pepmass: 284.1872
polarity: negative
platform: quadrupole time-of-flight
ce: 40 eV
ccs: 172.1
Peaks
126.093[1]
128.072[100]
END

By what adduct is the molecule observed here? [M-H]-
Molecular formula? C15H27NO4
SMILES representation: CCCC(O)(CCC)CC(=O)N1CCCCC1C(=O)O
